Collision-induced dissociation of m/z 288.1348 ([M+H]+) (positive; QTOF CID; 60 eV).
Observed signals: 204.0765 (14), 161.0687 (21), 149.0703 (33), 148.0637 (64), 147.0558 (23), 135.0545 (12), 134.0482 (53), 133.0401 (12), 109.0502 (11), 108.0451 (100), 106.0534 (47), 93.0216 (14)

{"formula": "C15H17N3O3", "smiles": "COc1ccn2c(C(=O)N3CCOCC34CC4)cnc2c1", "name": "4-{7-methoxyimidazo[1,2-a]pyridine-3-carbonyl}-7-oxa-4-azaspiro[2.5]octane"}
